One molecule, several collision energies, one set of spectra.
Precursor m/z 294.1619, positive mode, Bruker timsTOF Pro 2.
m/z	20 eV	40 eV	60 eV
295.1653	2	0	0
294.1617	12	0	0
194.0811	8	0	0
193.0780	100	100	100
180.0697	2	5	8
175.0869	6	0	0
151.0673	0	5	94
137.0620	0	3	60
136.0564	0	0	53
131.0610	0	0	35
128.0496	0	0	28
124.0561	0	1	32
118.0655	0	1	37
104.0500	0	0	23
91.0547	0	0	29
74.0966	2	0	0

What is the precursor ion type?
[M+H]+
Label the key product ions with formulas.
193.0780 C10H10FN2O+, 151.0673 C8H8FN2+, 136.0564 C8H7FN+, 128.0496 C9H6N+, 124.0561 C7H7FN+, 118.0655 C8H8N+, 104.0500 C7H6N+, 91.0547 C7H7+
Give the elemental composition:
C15H20FN3O2
Predicted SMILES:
CCC(C)NC(=O)CNc1cc2c(cc1F)NC(=O)CC2
